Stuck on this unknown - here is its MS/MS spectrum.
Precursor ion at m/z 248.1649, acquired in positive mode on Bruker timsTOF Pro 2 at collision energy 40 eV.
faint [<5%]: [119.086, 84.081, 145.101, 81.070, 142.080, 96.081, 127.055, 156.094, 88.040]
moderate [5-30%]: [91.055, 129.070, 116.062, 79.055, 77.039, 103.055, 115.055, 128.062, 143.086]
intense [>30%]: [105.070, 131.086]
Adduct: [M+H]+
Formula: C15H21NO2
Rdbe: 6
Smiles: Cc1cccc(C2CCCCCN2CC(=O)O)c1
